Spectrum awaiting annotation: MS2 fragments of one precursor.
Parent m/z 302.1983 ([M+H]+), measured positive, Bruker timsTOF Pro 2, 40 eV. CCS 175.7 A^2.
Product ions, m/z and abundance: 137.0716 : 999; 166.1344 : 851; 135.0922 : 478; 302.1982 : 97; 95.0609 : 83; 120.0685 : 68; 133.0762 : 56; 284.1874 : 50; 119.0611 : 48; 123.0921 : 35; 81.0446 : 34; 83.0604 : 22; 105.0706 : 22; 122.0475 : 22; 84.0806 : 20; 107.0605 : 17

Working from [M+H]+: M = 302.1983 - 1.0073 = 301.1910 Da.
Within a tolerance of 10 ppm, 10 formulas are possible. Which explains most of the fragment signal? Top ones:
C13H24FN5O2 -1.3 ppm, 96%
C8H25ClFN9 +1.6 ppm, 67%
C16H23N5O +2.5 ppm, 100%
C14H28N3O2P -3.0 ppm, 95%
C13H27N5OS -8.7 ppm, 95%
The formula C16H23N5O best accounts for the observed fragments, at +2.5 ppm and RDBE 8.
So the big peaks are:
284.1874 C16H22N5+, loss of water (H2O)
166.1344 C9H16N3+, loss of C7H8N2O
137.0716 C7H9N2O+, loss of C9H15N3
135.0922 C8H11N2+, loss of C8H13N3O
133.0762 C8H9N2+, loss of C8H15N3O
123.0921 C7H11N2+, loss of C9H13N3O
120.0685 C7H8N2+, loss of C9H16N3O
119.0611 C7H7N2+, loss of C9H17N3O
95.0609 C5H7N2+, loss of C11H17N3O
Assign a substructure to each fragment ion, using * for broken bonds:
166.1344 *N(C)CC1CCc2nccn2C1
137.0716 *C(=O)c1cc(C(C)C)[nH]n1
135.0922 *CC1CCc2nccn2C1
133.0762 *CC1CCc2nccn2C1
Identification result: N-({5H,6H,7H,8H-imidazo[1,2-a]pyridin-6-yl}methyl)-N-methyl-5-(propan-2-yl)-1H-pyrazole-3-carboxamide (C16H23N5O) with SMILES CC(C)c1cc(C(=O)N(C)CC2CCc3nccn3C2)n[nH]1.
